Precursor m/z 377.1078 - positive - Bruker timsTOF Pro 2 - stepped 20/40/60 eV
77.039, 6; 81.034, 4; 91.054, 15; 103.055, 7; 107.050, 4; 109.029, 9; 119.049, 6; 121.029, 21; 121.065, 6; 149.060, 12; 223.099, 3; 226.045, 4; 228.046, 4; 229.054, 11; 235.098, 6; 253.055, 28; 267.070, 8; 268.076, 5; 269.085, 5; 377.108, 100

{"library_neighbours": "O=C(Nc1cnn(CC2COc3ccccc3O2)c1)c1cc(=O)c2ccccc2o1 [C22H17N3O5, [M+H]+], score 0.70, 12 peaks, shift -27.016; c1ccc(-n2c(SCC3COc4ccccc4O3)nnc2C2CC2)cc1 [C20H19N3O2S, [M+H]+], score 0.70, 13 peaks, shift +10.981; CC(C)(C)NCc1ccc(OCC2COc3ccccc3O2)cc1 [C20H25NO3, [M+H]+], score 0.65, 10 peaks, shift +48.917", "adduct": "[M+H]+", "neutral_mass": "376.0994", "formula": "C20H16N4O2S", "fragments": "253.055 C13H9N4S+; 229.054 C11H9N4S+; 149.060 C9H9O2+; 121.029 C7H5O2+; 91.054 C7H7+", "smiles": "c1ccc(-n2ncc3c(SCC4COc5ccccc5O4)ncnc32)cc1"}
